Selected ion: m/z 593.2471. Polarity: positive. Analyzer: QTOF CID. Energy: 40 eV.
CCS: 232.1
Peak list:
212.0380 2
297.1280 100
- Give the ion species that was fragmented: [2M+H]+
- Neutral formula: C14H20N2O3S
- Give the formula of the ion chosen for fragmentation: C28H41N4O6S2+
- Predicted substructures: amide, sulfonamide, benzene ring, piperidine
- What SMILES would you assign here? C1CCCN(C(=O)c2ccc(CNS(C)(=O)=O)cc2)C1
- Identify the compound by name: N-{[4-(piperidine-1-carbonyl)phenyl]methyl}methanesulfonamide
